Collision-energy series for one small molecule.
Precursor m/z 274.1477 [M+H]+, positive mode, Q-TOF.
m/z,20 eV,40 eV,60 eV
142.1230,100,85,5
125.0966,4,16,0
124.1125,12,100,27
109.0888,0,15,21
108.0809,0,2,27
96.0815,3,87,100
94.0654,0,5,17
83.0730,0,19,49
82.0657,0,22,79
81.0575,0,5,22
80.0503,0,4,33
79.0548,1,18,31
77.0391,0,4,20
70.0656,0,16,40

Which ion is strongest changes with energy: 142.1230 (C8H16NO+) at the low end, 96.0815 (C6H10N+) at the high end.
{"formula": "C13H23NO3S", "smiles": "O=S(=O)(CC1CCC1)N1CCCC1C1CCCO1", "name": "1-cyclobutylmethanesulfonyl-2-(oxolan-2-yl)pyrrolidine"}
